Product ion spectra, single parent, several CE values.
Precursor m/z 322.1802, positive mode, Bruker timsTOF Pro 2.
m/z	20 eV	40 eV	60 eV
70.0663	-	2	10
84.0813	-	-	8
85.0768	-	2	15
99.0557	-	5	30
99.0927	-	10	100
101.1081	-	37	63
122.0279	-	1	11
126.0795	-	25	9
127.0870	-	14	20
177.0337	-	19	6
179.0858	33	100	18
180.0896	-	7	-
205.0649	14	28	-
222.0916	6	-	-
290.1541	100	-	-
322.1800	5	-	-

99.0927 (C5H11N2+) becomes the base peak at high energy, while 290.1541 (C12H24N3O3S+) holds that role at low energy.
Ion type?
[M+H]+
Chemical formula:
C13H27N3O4S
Candidate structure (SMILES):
CCC(C)(CNC(=O)N1CCCN(S(C)(=O)=O)CC1)OC
